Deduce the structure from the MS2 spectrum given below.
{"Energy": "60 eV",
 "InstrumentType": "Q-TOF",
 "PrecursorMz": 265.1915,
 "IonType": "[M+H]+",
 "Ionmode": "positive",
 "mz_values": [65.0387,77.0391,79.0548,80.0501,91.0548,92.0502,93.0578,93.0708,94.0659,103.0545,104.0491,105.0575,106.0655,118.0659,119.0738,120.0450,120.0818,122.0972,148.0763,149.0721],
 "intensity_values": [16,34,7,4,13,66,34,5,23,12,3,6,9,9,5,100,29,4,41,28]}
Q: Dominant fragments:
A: 148.0763 C9H10NO+; 120.0450 C7H6NO+; 93.0578 C6H7N+; 92.0502 C6H6N+; 77.0391 C6H5+
Q: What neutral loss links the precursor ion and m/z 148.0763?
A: C6H15NO
Q: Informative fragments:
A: 77.0391 = phenyl
Q: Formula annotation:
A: C15H24N2O2
Q: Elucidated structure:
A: C(C)(C)N(CC)c1ccc(C(=O)NCC(C)O)cc1
Q: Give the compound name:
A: 4-[ethyl(propan-2-yl)amino]-N-[(2S)-2-hydroxypropyl]benzamide
